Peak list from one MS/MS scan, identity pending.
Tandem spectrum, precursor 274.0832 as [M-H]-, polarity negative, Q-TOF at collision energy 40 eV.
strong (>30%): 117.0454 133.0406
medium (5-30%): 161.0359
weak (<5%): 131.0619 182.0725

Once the [M-H]- adduct is accounted for, M = 274.0832 + 1.0073 = 275.0905 Da.
Elemental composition C13H13N3O4 (-0.5 ppm, RDBE 9), picked from 27 formulas within 10 ppm.
Annotated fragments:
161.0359 C8H5N2O2-, loss of C5H7NO2
133.0406 C7H5N2O-, loss of C6H7NO3
117.0454 C7H5N2-, loss of C6H7NO4
The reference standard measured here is 4-(5-cyano-6-methylpyridine-2-carbonyl)morpholine-3-carboxylic acid, C13H13N3O4, Cc1nc(C(=O)N2CCOCC2C(=O)O)ccc1C#N.
